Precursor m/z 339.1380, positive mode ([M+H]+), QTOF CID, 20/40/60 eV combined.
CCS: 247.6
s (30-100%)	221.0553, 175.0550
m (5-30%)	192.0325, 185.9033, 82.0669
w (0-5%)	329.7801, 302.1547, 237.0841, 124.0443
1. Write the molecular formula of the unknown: C16H22N2O4S
2. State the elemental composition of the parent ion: C16H23N2O4S+
3. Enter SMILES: c1ccccc1C1C(C)CN1S(=O)(=O)N1CCC(C(=O)O)CC1
